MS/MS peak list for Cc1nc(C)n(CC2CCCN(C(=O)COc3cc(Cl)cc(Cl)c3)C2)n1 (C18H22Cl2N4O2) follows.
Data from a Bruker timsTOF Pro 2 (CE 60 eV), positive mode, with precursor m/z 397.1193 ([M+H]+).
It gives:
82.0655  14 (C5H8N+), 96.0812  25 (C6H10N+), 97.0891  6 (C6H11N+), 98.0715  31 (C4H8N3+), 98.0967  12 (C6H12N+), 108.9845  11 (C6H2Cl+), 110.0721  8 (C5H8N3+), 110.0968  11 (C7H12N+), 111.0000  71 (C6H4Cl+), 136.0874  6 (C7H10N3+), 139.0062  7, 144.9611  88 (C6H3Cl2+), 146.9768  44 (C6H5Cl2+), 164.1188  8 (C9H14N3+), 172.9677  17, 174.9719  100 (C7H5Cl2O+)
CCS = 188.4
